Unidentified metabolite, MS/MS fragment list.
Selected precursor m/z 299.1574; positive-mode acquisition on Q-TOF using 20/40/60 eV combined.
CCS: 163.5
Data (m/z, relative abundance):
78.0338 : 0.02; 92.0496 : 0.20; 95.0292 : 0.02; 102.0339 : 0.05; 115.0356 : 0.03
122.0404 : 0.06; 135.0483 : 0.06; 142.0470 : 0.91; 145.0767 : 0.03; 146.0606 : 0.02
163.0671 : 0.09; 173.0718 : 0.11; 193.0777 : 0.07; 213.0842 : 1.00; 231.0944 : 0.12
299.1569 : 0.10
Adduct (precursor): [M+H]+
Neutral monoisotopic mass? 298.1493
Elemental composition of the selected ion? C15H21F2N2O2+
Assignment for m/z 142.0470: C7H6F2N+
For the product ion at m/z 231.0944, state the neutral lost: C5H8
Neutral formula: C15H20F2N2O2
Substructure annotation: amide; pyridine; morpholine
Structure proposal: CCC1(C)COCCN1C(=O)C(F)(F)c1ncccc1C
